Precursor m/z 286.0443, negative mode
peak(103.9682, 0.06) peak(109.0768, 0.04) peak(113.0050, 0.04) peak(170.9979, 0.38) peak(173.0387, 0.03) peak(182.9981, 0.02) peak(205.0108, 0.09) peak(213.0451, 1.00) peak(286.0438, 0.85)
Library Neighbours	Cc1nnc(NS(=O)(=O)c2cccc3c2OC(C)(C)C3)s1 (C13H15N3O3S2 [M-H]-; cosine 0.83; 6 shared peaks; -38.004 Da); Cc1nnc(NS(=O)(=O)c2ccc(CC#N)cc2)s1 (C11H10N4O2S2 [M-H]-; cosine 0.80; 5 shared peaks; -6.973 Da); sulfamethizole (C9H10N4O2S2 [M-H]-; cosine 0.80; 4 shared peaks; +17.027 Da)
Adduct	[M-H]-
Neutral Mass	287.0511
Formula	C9H13N5O2S2
Fragments	173.0387 C6H9N2O2S-, 109.0768 C6H9N2-
Smiles	Cc1nnc(NS(=O)(=O)c2cnn(C(C)C)c2)s1
Name	N-(5-methyl-1,3,4-thiadiazol-2-yl)-1-(propan-2-yl)-1H-pyrazole-4-sulfonamide
Instrument	Bruker timsTOF Pro 2
Collision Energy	stepped 20/40/60 eV
Ccs	164.8
